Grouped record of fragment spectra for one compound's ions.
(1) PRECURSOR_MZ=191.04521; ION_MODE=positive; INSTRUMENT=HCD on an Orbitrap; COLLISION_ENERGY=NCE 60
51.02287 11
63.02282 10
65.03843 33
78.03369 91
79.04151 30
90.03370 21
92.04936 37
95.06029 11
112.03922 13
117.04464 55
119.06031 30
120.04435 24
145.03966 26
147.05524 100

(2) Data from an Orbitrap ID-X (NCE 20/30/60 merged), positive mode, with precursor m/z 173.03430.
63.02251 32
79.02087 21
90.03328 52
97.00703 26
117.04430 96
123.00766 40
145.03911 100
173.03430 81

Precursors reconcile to 190.0379 from 191.04521 as [M+H]+; 190.0376 from 173.03430 as [M+H-H2O]+.
Formula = C9H6N2O3
Fragments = from the [M+H]+ precursor, 147.05524 C8H7N2O+; 145.03966 C8H5N2O+; 119.06031 C7H7N2+; 117.04464 C7H5N2+
Smiles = O=C(O)c1c[nH]c2ccncc2c1=O
Name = 4-HYDROXY-1,6-NAPHTHYRIDINE-3-CARBOXYLIC ACID
